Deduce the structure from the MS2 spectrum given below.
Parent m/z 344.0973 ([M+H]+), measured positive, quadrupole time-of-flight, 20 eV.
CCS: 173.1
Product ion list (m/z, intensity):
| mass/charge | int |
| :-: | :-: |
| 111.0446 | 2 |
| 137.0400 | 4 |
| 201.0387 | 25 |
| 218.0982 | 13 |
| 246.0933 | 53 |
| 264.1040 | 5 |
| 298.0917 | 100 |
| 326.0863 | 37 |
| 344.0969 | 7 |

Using [M+H]+, the arithmetic 344.0973 - 1.0073 gives 343.0900 Da for M.
80 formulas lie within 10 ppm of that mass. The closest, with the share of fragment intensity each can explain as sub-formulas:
C9H22N5O3PS2 -0.4 ppm, 100%
C14H16F2N3O3P +0.8 ppm, 100%
C13H12F3N5O3 +2.3 ppm, 100%
C11H17F3N3O4P -2.5 ppm, 100%
C15H18FNO5S +3.1 ppm, 100%
Tie-break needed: C15H18FNO5S = C13H12F3N5O3 on fragment coverage. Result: C15H18FNO5S (+3.1 ppm, RDBE 7).
Subformula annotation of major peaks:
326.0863 C15H17FNO4S+, loss of water (H2O)
298.0917 C14H17FNO3S+, loss of formic acid (or H2O + CO) (CH2O2)
264.1040 C14H15FNO3+, loss of CH4O2S
246.0933 C14H13FNO2+, loss of CH6O3S
218.0982 C13H13FNO+, loss of C2H6O4S
201.0387 C9H10FO2S+, loss of C6H9NO3
137.0400 C8H6FO+, loss of C7H13NO4S
Possible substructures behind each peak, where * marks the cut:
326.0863 *C(=O)C1(C(=O)NCc2cc(F)ccc2CS(C)(=O)=O)CCC1
298.0917 *C1(C(=O)NCc2cc(F)ccc2CS(C)(=O)=O)CCC1
264.1040 *Cc1ccc(F)cc1CNC(=O)C1(C(=O)O)CCC1
246.0933 *Cc1ccc(F)cc1CNC(=O)C1(C(*)=O)CCC1
What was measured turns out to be CS(=O)(=O)Cc1ccc(F)cc1CNC(=O)C1(C(=O)O)CCC1, i.e. C15H18FNO5S.
